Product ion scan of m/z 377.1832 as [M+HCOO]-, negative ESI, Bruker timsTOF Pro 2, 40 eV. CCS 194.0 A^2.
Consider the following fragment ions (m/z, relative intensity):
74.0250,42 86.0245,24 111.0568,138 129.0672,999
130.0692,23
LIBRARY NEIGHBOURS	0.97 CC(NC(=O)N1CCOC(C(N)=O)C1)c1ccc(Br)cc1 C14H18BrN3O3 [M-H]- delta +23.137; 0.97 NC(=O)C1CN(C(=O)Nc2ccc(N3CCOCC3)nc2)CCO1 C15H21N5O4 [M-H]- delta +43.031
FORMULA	C17H24N4O3
GROUPS	amide; aniline nitrogen; urea; benzene ring; piperidine; morpholine
SMILES	NC(=O)C1CN(C(=O)NC2CCCN(c3ccccc3)C2)CCO1
